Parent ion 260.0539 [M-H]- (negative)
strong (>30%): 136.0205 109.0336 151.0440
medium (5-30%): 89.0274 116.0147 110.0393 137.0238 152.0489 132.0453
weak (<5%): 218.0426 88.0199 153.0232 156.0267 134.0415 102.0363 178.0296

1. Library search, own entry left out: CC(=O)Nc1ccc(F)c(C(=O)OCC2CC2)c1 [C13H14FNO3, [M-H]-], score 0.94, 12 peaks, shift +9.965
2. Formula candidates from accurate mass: C11H10F3NO3 (-0.4 ppm), C7H9F2N7S (+1.4 ppm), C8H12ClN5O3 (-6.5 ppm); 30 CHNOPSFCl formulas within 10 ppm
3. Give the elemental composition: C11H10F3NO3
4. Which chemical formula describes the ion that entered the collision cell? C11H9F3NO3-
5. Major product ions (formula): 151.0440 C8H6FNO-; 136.0205 C7H3FNO-; 109.0336 C6H4FN-
6. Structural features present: ester; amide; benzene ring; aryl fluoride
7. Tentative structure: CC(=O)Nc1ccc(F)c(C(=O)OCC(F)F)c1
8. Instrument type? Bruker timsTOF Pro 2
9. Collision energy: 40 eV
10. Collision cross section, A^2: 154.2
